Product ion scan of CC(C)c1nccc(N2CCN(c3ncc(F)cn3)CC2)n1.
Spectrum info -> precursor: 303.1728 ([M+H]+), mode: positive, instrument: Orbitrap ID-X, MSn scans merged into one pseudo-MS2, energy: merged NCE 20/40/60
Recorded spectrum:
{"peaks": [[60.0243, 307], [68.0494, 188, "C4H6N+"], [69.0446, 372], [70.0086, 367], [77.0133, 408, "C4HN2+"], [95.0602, 306], [98.0399, 227], [113.0508, 277], [114.0461, 234, "C4H5FN3+"], [115.0302, 1000], [121.0759, 416, "C7H9N2+"], [137.1072, 809], [140.0618, 933, "C6H7FN3+"], [164.1182, 853, "C9H14N3+"], [166.0775, 803, "C8H9FN3+"], [303.1730, 471, "C15H20FN6+"]]}
